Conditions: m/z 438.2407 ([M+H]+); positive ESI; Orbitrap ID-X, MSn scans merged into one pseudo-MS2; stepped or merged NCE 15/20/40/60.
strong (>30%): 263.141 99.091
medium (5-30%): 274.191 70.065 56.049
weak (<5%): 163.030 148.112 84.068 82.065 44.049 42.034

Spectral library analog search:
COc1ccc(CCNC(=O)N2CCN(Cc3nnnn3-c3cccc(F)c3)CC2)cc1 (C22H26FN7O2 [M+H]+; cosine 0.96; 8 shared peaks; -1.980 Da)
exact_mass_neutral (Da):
437.2339
Possible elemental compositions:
C13H34F3N9S2 (+0.8 ppm), C28H30F3N (+0.9 ppm), C23H28FN7O (-1.2 ppm), C12H30F3N9O5 (+2.8 ppm); 49 CHNOPSFCl formulas within 5 ppm
Determine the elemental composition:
C23H28FN7O
What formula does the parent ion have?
C23H29FN7O+
Assigned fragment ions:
274.191 C16H24N3O+; 263.141 C12H16FN6+; 99.091 C5H11N2+; 70.065 C4H8N+; 56.049 C3H6N+
Please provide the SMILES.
CC(C)(C)c1ccc(NC(=O)N2CCN(Cc3nnnn3-c3ccc(F)cc3)CC2)cc1
